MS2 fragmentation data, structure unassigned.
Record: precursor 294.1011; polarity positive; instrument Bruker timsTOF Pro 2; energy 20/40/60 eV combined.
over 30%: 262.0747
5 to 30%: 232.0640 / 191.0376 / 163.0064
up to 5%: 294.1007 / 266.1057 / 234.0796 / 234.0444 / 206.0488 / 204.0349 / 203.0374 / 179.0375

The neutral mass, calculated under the [M+H]+ assumption, is 294.1011 - 1.0073 = 293.0938 Da.
We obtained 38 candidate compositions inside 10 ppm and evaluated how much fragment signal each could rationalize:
C9H13F2N5O4 +0.9 ppm, 100%
C11H19NO6S +1.8 ppm, 98%
C14H16ClN3O2 +2.5 ppm, 100%
C13H16N3O3P +3.1 ppm, 100%
C12H12FN5O3 +4.8 ppm, 98%
Product-ion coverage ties C14H16ClN3O2 with C9H13F2N5O4; formula assigned as C14H16ClN3O2 (+2.5 ppm, RDBE 8).
The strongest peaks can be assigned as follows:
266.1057 C13H17ClN3O+, loss of carbon monoxide (CO)
262.0747 C13H13ClN3O+, loss of methanol (CH4O)
234.0444 C11H9ClN3O+, loss of C3H8O
232.0640 C12H11ClN3+, loss of C2H6O2
206.0488 C10H9ClN3+, loss of C4H8O2
203.0374 C11H8ClN2+, loss of C3H9NO2
191.0376 C10H8ClN2+, loss of C4H9NO2
179.0375 C9H8ClN2+, loss of C5H9NO2
163.0064 C8H4ClN2+, loss of C6H13NO2
Matched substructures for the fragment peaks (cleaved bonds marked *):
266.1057 *CN(CCN(*)CCOC)c1cc(Cl)ccc1C#N
262.0747 *CCN1CCN(c2cc(Cl)ccc2C#N)CC1=O
234.0444 *N1CCN(c2cc(Cl)ccc2C#N)CC1=O
191.0376 *CCN(C*)c1cc(Cl)ccc1C#N
Assigned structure COCCN1CCN(c2cc(Cl)ccc2C#N)CC1=O; molecular formula C14H16ClN3O2.
